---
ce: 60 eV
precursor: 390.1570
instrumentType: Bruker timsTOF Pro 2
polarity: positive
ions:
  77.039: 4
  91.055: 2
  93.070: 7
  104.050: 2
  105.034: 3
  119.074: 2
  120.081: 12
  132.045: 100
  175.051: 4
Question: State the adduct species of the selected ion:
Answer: [M+H]+
Question: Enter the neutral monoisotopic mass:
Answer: 389.1488
Question: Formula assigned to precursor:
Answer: C21H20N5O3+
Question: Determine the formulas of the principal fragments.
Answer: 132.045 C8H6NO+; 120.081 C8H10N+; 93.070 C7H9+
Question: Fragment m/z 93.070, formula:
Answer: C7H9+
Question: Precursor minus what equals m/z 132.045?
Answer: C13H14N4O2
Question: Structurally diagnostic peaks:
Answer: 91.055 = benzyl/tropylium, 77.039 = phenyl
Question: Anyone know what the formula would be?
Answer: C21H19N5O3
Question: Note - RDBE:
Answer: 15
Question: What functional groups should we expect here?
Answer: amide, benzene ring, imidazole, pyrimidine
Question: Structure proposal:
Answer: O=C(Cn1c(=O)[nH]c(=O)c2ccccc21)NCc1ccc(Cn2ccnc2)cc1
Question: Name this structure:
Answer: 2-(2,4-dioxo-1,2,3,4-tetrahydroquinazolin-1-yl)-N-({4-[(1H-imidazol-1-yl)methyl]phenyl}methyl)acetamide
